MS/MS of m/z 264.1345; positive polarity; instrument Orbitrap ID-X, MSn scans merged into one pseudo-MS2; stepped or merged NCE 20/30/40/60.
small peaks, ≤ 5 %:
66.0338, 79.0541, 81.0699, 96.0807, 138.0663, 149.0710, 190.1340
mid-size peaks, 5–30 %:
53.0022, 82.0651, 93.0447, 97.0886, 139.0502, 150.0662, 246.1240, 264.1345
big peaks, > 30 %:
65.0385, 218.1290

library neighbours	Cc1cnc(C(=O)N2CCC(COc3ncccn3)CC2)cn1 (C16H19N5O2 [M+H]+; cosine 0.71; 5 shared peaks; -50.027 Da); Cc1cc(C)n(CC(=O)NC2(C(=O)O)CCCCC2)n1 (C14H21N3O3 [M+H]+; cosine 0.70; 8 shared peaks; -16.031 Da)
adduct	[M+H]+
neutral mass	263.1270
candidate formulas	C13H17N3O3 (+0.9 ppm), C8H18ClN7O (+4.1 ppm), C7H18N7O2P (+4.8 ppm); 5 CHNOPSFCl formulas within 5 ppm
formula	C13H17N3O3
fragments	246.1240 C13H16N3O2+, 218.1290 C12H16N3O+, 150.0662 C7H8N3O+, 93.0447 C5H5N2+, 65.0385 C5H5+
smiles	Cc1ccc(C(=O)N2CCCC(C)(C(=O)O)C2)nn1
name	3-methyl-1-(6-methylpyridazine-3-carbonyl)piperidine-3-carboxylic acid
